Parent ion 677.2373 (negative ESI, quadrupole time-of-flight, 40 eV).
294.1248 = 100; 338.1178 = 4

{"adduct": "[2M-H]-", "formula": "C18H17N3O4", "fragments": "294.1248 C17H16N3O2-", "groups": "carboxylic acid; amide; benzene ring; furan; pyrazole", "smiles": "CCn1cc(C(=O)Nc2ccc3oc(C(=O)O)cc3c2)c(C2CC2)n1", "name": "5-(3-cyclopropyl-1-ethyl-1H-pyrazole-4-amido)-1-benzofuran-2-carboxylic acid"}
